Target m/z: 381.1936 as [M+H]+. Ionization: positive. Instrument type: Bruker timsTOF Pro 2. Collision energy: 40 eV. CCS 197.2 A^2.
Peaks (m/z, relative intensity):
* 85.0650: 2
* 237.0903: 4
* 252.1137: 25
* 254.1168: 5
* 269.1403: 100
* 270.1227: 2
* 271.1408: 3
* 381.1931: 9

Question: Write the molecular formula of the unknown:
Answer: C21H24N4O3
Question: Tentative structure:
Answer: COc1ccc(-n2c(C)c(C)c3c(NC(=O)C4CCOCC4)ncnc32)cc1
